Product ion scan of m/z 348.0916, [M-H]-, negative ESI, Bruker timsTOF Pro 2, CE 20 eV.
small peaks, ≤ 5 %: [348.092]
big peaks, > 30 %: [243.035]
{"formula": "C18H15N5OS", "smiles": "O=c1[nH]c(SCCc2cccnc2)nc2c1cnn2-c1ccccc1"}
